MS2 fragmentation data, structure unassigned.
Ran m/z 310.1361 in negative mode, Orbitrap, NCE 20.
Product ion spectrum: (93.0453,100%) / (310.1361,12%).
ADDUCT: [M-H]-
PRECURSOR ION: C18H17FN3O-
FORMULA: C18H18FN3O
SMILES: O=C(Nc1ccncc1)N1CCC(=Cc2ccccc2F)CC1
